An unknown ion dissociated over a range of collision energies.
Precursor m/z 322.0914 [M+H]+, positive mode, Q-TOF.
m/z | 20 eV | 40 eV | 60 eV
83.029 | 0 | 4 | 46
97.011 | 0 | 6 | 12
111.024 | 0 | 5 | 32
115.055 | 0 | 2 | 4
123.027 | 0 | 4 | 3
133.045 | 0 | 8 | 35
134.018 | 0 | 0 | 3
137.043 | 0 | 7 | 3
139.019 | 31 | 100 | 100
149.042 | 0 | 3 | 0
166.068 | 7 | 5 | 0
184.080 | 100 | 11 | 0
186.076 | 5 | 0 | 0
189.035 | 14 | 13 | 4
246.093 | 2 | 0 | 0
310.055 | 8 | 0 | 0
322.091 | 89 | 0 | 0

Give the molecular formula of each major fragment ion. 189.035 C11H6FO2+; 139.019 C7H4FO2+; 111.024 C6H4FO+; 97.011 C5H5S+; 83.029 C5H4F+
Formula: C16H16FNO3S
Suggested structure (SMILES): s1ccc(C2CN(C(=O)c3ccc(F)cc3O)CC2CO)c1
